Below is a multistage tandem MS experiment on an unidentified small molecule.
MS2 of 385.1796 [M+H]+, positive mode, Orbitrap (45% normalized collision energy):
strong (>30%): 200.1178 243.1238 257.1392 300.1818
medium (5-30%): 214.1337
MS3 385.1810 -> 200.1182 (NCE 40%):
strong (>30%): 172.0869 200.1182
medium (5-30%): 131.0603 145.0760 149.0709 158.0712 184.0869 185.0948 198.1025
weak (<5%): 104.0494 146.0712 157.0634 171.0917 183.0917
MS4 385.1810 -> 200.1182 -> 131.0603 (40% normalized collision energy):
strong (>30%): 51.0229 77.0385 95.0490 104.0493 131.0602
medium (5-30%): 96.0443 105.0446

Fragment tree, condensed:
C19H25N6OS+ -(C7H11N3OS)-> C12H14N3+ -(C4H7N)-> C8H7N2+
Formula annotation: C19H24N6OS. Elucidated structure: CN1CC(c2ccnc(N3CCCC3)n2)C2(C1)CN(C(=O)c1nccs1)C2.
